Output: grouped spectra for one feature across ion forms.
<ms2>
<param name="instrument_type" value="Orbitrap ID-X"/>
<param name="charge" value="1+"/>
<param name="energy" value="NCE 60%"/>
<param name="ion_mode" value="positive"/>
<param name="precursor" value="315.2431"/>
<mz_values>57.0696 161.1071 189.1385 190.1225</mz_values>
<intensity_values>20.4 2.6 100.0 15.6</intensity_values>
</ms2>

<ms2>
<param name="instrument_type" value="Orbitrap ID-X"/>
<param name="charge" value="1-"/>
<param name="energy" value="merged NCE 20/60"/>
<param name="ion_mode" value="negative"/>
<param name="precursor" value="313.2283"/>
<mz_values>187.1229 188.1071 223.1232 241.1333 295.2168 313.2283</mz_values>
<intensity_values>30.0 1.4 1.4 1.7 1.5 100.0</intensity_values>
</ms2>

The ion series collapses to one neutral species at 314.2358 from 315.2431 as [M+H]+, 314.2356 from 313.2283 as [M-H]-.
formula: C20H30N2O
fragments: from the [M+H]+ precursor, 189.1385 C12H17N2+, 57.0696 C4H9+
class: Organic nitrogen compounds > Organonitrogen compounds > N-arylamides
smiles: CCCC(CCC)C(=O)Nc1c2c(nc3c1CCC3)CCCC2
name: N-{1H,2H,3H,5H,6H,7H,8H-CYCLOPENTA[B]QUINOLIN-9-YL}-2-PROPYLPENTANAMIDE
